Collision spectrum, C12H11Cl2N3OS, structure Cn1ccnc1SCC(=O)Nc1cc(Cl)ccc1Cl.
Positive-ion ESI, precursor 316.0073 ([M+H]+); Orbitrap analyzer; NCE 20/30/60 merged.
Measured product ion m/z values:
#1 316.007; 36
#2 297.997; 2
#3 173.987; 2
#4 155.027; 100
#5 127.032; 61
#6 114.024; 5
#7 113.017; 16
#8 95.060; 14
#9 83.060; 10
#10 82.052; 9
#11 71.990; 4
#12 69.044; 2
